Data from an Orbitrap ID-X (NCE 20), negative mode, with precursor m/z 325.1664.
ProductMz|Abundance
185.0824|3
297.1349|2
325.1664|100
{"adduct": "[M-H]-", "neutral_mass": "326.1743", "formula": "C18H22N4O2", "smiles": "CCn1c(NC(=O)CCC2CCOCC2)nc2cc(C#N)ccc21"}
